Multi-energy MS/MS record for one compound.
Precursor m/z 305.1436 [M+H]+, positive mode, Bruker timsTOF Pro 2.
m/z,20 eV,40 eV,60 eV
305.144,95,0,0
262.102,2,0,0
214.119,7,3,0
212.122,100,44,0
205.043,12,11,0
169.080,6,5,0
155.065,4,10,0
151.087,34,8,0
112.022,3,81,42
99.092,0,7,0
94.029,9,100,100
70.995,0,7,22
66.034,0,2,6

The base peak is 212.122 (C10H18N3S+) when the collision energy is low and 94.029 (C5H4NO+) when it is high.
FORMULA	C15H20N4OS
SMILES	Cc1nc(CN2CCCN(C(=O)c3cc[nH]c3)CC2)cs1
NAME	1-[(2-methyl-1,3-thiazol-4-yl)methyl]-4-(1H-pyrrole-3-carbonyl)-1,4-diazepane
